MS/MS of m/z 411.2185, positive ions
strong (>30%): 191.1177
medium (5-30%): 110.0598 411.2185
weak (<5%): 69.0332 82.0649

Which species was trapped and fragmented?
[M+H]+
Formulas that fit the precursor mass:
C23H27FN4O2 (-1.4 ppm), C22H31FO6 (+1.8 ppm), C16H27FN10S (-3.1 ppm), C11H30F3N8O3P (-4.5 ppm); 41 CHNOPSFCl formulas within 5 ppm
What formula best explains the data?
C23H27FN4O2
Compute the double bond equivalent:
12
Compound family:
Organoheterocyclic compounds > Pyridopyrimidines
Name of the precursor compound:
risperidone
Structure, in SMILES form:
Cc1nc2n(c(=O)c1CCN1CCC(c3noc4cc(F)ccc34)CC1)CCCC2
Instrument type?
Orbitrap ID-X
Collision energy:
merged NCE 20/45/60
